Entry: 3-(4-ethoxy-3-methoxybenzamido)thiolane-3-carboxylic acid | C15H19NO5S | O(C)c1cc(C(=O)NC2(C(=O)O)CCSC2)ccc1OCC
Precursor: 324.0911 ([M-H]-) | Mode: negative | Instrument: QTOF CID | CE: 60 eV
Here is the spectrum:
(93.035 10) <C6H5O->
(107.014 13)
(108.021 3)
(121.029 100) <C7H5O2->
(135.044 3) <C8H7O2->
(136.053 15) <C8H8O2->
(147.031 3)
(161.048 3) <C9H7NO2->
(175.027 12) <C9H5NO3->
(189.043 21) <C10H7NO3->
(190.051 9) <C10H8NO3->
